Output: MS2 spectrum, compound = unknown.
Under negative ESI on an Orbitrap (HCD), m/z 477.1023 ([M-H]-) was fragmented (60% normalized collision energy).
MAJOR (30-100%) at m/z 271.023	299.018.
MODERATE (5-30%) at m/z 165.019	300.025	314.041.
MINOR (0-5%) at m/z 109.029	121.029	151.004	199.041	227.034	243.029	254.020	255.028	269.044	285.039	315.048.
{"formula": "C22H22O12", "class": "Flavonoids / Flavonoid glycosides", "np_class": "Shikimates and Phenylpropanoids > Flavonoids > Flavonols", "name": "Rhamnetin 3-O-", "smiles": "COc1cc(O)c2c(=O)c(OC3OC(CO)C(O)C(O)C3O)c(-c3ccc(O)c(O)c3)oc2c1", "reported_from": "Oxytropis strobilacea, Oxytropis racemosa"}
